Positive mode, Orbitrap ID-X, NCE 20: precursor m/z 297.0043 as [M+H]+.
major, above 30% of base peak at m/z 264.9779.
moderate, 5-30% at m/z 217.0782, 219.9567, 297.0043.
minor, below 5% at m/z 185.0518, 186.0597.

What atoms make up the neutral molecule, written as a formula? C9H11BrF2N2O2
Structure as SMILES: COC(=O)c1cc(Br)cn1CC(F)(F)CN
